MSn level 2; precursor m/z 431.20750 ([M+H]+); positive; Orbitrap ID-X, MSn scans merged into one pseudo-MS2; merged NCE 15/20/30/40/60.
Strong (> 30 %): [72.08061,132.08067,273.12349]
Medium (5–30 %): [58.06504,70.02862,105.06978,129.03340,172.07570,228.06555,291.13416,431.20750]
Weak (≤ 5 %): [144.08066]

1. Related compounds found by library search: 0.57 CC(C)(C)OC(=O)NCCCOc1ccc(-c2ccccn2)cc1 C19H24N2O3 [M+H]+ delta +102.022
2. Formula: C25H26N4O3
3. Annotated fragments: 273.12349 C15H17N2O3+, 132.08067 C9H10N+, 105.06978 C8H9+, 72.08061 C4H10N+, 58.06504 C3H8N+
4. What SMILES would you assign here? Cc1c(C(O)=C2C(=O)C(=O)N(CCN(C)C)C2c2ccccc2)cnn1-c1ccccc1
